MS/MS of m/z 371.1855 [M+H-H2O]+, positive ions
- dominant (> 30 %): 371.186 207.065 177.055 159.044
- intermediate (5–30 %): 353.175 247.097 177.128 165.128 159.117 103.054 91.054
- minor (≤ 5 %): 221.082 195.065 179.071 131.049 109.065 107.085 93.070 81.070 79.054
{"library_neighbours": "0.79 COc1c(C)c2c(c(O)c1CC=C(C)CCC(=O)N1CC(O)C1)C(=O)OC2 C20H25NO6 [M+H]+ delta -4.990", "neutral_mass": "388.1886", "formula": "C22H28O6", "diagnostic_ions": "91.054 = benzyl/tropylium", "smiles": "COc1c(C)c2c(c(O)c1CC=C(C)CCC=C(C)CCC(=O)O)C(=O)OC2", "name": "Mycophenolic acid IV", "instrument": "Orbitrap ID-X", "collision_energy": "stepped or merged NCE 20/30/60"}
